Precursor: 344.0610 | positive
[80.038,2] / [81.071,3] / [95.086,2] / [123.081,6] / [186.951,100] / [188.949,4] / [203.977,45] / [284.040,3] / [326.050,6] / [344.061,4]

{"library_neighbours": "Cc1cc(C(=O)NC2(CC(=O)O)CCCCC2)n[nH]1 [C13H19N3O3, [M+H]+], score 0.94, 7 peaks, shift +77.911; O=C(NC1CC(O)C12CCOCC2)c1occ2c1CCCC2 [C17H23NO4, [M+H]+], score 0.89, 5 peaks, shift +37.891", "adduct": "[M+H]+", "formula": "C13H18BrN3O3", "neutral_losses": "H2O (water) to 326.050", "smiles": "Cn1cc(Br)c(C(=O)NC2(CC(=O)O)CCCCC2)n1", "instrument": "Bruker timsTOF Pro 2", "collision_energy": "20/40/60 eV combined", "ccs": "165.7"}
